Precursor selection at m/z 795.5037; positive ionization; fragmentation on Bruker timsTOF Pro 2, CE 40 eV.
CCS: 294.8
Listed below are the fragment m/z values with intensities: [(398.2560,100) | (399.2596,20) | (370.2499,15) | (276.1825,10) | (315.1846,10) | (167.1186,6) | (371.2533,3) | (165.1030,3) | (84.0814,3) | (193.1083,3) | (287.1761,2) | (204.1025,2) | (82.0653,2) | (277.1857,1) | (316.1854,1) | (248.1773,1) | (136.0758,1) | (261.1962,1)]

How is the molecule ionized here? [2M+H]+
Candidate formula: C22H31N5O2
Annotate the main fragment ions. 398.2560 C22H32N5O2+, 276.1825 C14H22N5O+, 84.0814 C5H10N+
Notable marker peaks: 84.0814 = tetrahydropyridinium (piperidine type)
Output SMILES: Cc1cccc(C)c1OC1CCN(C(=O)c2nnn(C3CCNCC3)c2C)CC1
